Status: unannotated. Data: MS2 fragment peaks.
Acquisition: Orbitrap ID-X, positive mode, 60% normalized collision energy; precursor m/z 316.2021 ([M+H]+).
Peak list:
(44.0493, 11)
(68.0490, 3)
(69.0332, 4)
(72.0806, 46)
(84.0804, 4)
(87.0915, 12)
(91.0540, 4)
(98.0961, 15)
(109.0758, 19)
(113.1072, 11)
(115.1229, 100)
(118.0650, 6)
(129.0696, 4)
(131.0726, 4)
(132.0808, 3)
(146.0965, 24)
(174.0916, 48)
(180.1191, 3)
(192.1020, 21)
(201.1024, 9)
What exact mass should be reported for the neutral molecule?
315.1947
Formula, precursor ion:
C18H26N3O2+
For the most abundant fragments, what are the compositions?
174.0916 C11H12NO+; 146.0965 C10H12N+; 115.1229 C6H15N2+; 113.1072 C6H13N2+; 109.0758 C6H9N2+; 98.0961 C6H12N+; 87.0915 C4H11N2+; 72.0806 C4H10N+
m/z 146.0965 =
C10H12N+
What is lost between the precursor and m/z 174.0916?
C7H14N2O
Proposed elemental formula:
C18H25N3O2
Calculate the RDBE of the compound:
8
Functional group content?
amide, lactam, tertiary amine, benzene ring, piperazine
Predicted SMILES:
C1CCC(=O)N1c1cccc(CC(=O)N2CCN(CC)CC2)c1
